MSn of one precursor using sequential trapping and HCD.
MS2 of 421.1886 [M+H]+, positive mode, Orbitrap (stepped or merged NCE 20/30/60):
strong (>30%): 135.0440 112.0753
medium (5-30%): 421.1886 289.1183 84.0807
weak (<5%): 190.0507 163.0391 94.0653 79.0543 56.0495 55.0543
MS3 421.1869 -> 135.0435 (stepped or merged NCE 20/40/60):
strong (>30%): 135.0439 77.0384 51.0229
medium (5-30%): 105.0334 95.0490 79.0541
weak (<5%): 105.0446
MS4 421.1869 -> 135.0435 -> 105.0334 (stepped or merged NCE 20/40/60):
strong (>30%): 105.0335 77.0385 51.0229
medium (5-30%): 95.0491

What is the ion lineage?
C23H25N4O4+ -(C15H18N4O2)-> C8H7O2+ -(CH2O)-> C7H5O+
1. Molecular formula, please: C23H24N4O4
2. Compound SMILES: Cc1ccccc1-c1noc(N2CCC(C(=O)NCc3ccc4c(c3)OCO4)CC2)n1
3. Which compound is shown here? N-[(2H-1,3-BENZODIOXOL-5-YL)METHYL]-1-[3-(2-METHYLPHENYL)-1,2,4-OXADIAZOL-5-YL]PIPERIDINE-4-CARBOXAMIDE
